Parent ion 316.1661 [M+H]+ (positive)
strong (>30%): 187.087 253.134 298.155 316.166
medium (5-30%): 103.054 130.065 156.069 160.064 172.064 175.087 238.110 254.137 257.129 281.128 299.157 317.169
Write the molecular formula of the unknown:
C17H21N3O3
Formula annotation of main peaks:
298.155 C17H20N3O2+; 257.129 C15H17N2O2+; 253.134 C16H17N2O+; 187.087 C11H11N2O+; 175.087 C10H11N2O+
Proper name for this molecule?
2-[3-hydroxy-1-(5-methoxyisoquinolin-1-yl)piperidin-3-yl]acetamide
Structure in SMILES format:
COc1cccc2c(N3CCCC(O)(CC(N)=O)C3)nccc12
Which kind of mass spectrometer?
Bruker timsTOF Pro 2
Which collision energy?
stepped 20/40/60 eV
Collision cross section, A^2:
170.7
